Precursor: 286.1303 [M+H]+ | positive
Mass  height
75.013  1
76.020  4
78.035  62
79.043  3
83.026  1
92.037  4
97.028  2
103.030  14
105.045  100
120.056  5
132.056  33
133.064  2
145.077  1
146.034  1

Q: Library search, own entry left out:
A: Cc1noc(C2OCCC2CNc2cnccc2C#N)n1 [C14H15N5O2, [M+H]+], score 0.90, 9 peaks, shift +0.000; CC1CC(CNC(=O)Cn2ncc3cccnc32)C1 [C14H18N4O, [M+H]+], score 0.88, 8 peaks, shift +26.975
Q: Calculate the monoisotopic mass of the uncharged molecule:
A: 285.1226
Q: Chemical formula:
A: C14H15N5O2
Q: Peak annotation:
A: 132.056 C7H6N3+, 105.045 C6H5N2+, 78.035 C5H4N+
Q: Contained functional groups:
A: nitrile; pyridine
Q: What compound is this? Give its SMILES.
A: Cc1noc(C2OCCC2CNc2cccnc2C#N)n1
Q: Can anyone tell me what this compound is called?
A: 3-({[(2S,3S)-2-(3-methyl-1,2,4-oxadiazol-5-yl)oxolan-3-yl]methyl}amino)pyridine-2-carbonitrile
Q: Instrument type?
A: Bruker timsTOF Pro 2
Q: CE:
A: 60 eV
Q: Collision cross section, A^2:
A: 167.5
